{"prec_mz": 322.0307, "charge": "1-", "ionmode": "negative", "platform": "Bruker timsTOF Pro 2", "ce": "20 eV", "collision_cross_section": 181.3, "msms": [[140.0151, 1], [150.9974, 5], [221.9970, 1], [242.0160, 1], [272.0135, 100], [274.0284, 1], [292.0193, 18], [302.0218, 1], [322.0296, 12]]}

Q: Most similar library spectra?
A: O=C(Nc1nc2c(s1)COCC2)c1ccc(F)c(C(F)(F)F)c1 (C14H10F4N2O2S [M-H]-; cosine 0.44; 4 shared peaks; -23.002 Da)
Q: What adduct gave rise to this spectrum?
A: [M-H]-
Q: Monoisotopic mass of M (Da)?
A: 323.0376
Q: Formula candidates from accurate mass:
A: C13H10FN3O4S (+1.1 ppm), C12H9N3O8 (-3.1 ppm), C15H11ClFNO4 (+5.9 ppm); 85 CHNOPSFCl formulas within 10 ppm
Q: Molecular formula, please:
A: C13H10FN3O4S
Q: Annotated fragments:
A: 292.0193 C12H7FN3O3S-; 272.0135 C12H6N3O3S-; 150.9974 C6H3N2OS-
Q: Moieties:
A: amide, nitro, benzene ring, thiazole, aryl fluoride
Q: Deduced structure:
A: O=C(Nc1nc2c(s1)COCC2)c1ccc([N+](=O)[O-])cc1F
